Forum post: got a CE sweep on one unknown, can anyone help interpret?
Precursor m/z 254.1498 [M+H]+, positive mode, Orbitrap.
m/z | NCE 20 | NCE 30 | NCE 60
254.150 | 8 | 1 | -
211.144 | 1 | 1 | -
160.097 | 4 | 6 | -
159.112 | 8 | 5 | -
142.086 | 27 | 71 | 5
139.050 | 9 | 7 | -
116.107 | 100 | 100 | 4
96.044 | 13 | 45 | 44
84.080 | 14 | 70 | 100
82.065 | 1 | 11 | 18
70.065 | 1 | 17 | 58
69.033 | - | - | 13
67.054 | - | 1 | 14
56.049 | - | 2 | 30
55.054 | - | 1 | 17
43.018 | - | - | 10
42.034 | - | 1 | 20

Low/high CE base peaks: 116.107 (C6H14NO+) / 84.080 (C5H10N+).
Fragments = 142.086 C7H12NO2+; 116.107 C6H14NO+; 96.044 C5H6NO+; 84.080 C5H10N+; 82.065 C5H8N+; 70.065 C4H8N+; 69.033 C4H5O+; 67.054 C5H7+
Formula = C12H19N3O3
Smiles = c1(C)ocnc1CNC(=O)N1CCCC(OC)C1
